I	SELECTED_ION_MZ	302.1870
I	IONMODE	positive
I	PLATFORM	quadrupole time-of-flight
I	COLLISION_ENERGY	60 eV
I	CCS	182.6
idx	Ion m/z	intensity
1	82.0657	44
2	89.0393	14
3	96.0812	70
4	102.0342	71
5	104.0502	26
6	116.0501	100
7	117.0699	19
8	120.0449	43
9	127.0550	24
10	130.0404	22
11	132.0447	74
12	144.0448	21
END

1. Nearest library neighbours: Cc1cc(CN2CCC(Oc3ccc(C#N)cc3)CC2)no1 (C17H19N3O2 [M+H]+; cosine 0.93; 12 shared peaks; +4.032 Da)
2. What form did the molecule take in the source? [M+H]+
3. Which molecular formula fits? C17H23N3O2
4. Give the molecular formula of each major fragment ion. 132.0447 C8H6NO+, 116.0501 C8H6N+, 102.0342 C7H4N+
5. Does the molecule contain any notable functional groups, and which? amide, tertiary amine, nitrile, benzene ring, piperidine
6. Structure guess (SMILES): CN(C)C(=O)CCN1CCC(Oc2cccc(C#N)c2)CC1
